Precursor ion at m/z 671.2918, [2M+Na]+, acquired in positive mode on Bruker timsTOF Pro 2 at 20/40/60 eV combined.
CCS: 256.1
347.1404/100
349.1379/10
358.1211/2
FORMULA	C16H24N2O3S
